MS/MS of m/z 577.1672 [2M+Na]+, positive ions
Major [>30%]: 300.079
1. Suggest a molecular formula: C13H15N3O2S
2. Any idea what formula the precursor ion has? C26H30N6NaO4S2+
3. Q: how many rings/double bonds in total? 8
4. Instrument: Bruker timsTOF Pro 2
5. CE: 40 eV
6. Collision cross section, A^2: 220.3
